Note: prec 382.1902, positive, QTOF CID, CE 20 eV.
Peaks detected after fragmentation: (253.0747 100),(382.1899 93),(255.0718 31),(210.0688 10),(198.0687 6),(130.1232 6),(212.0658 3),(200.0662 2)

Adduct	[M+H]+
Formula	C19H28ClN3O3
Rdbe	7
Smiles	CC1(C)OCCC1CNC(=O)NCc1cc(Cl)ccc1N1CCOCC1
Name	1-{[5-chloro-2-(morpholin-4-yl)phenyl]methyl}-3-[(2,2-dimethyloxolan-3-yl)methyl]urea
